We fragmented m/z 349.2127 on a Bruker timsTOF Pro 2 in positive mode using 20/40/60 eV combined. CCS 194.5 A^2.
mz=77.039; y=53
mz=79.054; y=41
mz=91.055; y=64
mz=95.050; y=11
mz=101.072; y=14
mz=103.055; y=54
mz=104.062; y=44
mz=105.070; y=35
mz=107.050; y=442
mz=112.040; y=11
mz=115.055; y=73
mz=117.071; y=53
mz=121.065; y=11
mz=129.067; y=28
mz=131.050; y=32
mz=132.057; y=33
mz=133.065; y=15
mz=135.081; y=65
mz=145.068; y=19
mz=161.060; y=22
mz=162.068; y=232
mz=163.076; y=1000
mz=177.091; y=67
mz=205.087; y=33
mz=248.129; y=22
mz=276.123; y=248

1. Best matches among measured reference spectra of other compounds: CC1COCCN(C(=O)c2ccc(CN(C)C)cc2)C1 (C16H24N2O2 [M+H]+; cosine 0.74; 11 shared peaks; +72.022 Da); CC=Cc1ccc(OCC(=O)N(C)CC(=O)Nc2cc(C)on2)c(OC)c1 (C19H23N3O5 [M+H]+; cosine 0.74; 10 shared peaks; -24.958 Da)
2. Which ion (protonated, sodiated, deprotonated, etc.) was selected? [M+H]+
3. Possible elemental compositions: C12H28N8O2S (-0.5 ppm), C19H28N2O4 (+1.5 ppm), C17H25FN6O (-5.6 ppm); 30 CHNOPSFCl formulas within 10 ppm
4. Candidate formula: C19H28N2O4
5. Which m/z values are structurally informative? 91.055 = benzyl/tropylium; 77.039 = phenyl
6. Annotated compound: N-[(tert-butylcarbamoyl)methyl]-2-[2-methoxy-4-(prop-1-en-1-yl)phenoxy]-N-methylacetamide
7. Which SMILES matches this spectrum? CC=Cc1ccc(OCC(=O)N(C)CC(=O)NC(C)(C)C)c(OC)c1
